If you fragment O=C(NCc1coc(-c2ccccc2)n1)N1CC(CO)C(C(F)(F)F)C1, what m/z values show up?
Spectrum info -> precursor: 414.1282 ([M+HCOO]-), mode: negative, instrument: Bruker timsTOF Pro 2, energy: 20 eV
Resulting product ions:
414.129(5), 368.122(36), 348.116(100), 328.108(3), 148.057(13)
